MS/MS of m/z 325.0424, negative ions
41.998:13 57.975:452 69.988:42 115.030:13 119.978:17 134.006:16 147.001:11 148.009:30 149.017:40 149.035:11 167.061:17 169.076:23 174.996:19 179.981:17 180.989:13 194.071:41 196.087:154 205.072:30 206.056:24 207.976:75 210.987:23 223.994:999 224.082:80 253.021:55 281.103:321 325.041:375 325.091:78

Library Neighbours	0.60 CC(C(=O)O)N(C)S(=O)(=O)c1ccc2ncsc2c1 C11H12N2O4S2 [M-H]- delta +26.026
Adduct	[M-H]-
Formula	C12H14N4O3S2
Fragments	253.021 C9H9N4OS2-, 223.994 C8H6N3OS2-, 207.976 C8H4N2OS2-
Smiles	CCOC(=O)N1CCc2c(sc3[nH]c(=S)n(N)c(=O)c23)C1
Instrument	Orbitrap ID-X, MSn scans merged into one pseudo-MS2
Collision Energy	stepped or merged NCE 20/30/40/60
